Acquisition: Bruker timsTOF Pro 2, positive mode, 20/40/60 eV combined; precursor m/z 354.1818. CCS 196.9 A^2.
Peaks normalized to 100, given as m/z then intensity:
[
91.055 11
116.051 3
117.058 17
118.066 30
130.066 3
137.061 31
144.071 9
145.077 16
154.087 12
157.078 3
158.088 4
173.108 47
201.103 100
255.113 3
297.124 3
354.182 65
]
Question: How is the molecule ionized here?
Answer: [M+H]+
Question: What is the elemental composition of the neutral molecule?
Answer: C20H23N3O3
Question: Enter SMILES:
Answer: N1(C2CC2)C(=O)CC(NC(=O)c2cc(C)c(CC)o2)C1c1cccnc1
